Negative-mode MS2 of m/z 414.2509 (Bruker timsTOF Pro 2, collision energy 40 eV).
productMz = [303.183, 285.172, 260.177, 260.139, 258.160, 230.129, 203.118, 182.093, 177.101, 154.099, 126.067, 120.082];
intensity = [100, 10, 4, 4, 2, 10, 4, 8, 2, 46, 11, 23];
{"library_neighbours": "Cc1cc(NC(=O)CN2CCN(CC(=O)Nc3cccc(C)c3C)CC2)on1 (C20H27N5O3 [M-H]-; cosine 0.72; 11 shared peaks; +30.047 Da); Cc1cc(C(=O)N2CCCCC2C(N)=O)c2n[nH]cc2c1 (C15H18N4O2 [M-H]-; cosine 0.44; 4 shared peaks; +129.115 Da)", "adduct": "[M-H]-", "neutral_mass": "415.2583", "formula": "C22H33N5O3", "fragments": "303.183 C16H23N4O2-, 230.129 C13H16N3O-, 154.099 C7H12N3O-, 126.067 C5H8N3O-, 120.082 C8H10N-", "rdbe": "9", "smiles": "Cc1cccc(NC(=O)CN2CCN(CC(=O)NC(=O)NC3CCCC3)CC2)c1C", "name": "2-(4-{2-[(cyclopentylcarbamoyl)amino]-2-oxoethyl}piperazin-1-yl)-N-(2,3-dimethylphenyl)acetamide"}
